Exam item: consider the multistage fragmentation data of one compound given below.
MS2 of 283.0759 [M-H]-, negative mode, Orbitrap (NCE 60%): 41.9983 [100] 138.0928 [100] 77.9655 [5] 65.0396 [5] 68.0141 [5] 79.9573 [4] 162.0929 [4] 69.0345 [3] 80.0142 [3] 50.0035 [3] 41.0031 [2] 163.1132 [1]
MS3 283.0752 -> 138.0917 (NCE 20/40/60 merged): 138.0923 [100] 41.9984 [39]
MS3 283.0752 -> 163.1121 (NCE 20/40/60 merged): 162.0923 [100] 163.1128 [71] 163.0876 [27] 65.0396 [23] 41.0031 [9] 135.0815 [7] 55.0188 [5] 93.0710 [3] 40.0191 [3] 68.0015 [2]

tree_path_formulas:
C12H15N2O4S- -(C4H3NO3S)-> C8H12NO-
Empirical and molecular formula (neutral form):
C12H16N2O4S
Translate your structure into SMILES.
O=C(NS(=O)(=O)Cc1ccon1)C1CC2CCC1C2
